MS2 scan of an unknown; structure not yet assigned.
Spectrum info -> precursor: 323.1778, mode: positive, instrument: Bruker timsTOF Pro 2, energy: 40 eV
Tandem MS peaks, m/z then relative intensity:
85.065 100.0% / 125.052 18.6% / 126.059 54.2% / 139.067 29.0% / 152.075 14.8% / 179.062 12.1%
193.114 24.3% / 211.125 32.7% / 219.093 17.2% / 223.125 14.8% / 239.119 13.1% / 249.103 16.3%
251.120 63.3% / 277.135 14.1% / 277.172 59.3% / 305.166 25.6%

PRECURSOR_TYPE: [M+H]+
Formula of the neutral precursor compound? C17H23FN2O3
Canonical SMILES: O=C(Nc1ccc(NCC2CCCO2)c(F)c1)C1CCCCO1
Give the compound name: N-(3-fluoro-4-{[(oxolan-2-yl)methyl]amino}phenyl)oxane-2-carboxamide
